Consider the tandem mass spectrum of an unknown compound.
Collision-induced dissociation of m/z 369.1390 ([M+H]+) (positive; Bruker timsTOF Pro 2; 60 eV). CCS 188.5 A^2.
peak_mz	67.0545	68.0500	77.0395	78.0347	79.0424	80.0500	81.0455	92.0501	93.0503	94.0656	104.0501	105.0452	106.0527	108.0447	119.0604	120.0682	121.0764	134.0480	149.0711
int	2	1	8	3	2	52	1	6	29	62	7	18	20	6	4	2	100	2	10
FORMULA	C19H20N4O2S
SMILES	CCOc1ccccc1-c1csc(NC(=O)c2cn(C)nc2C2CC2)n1
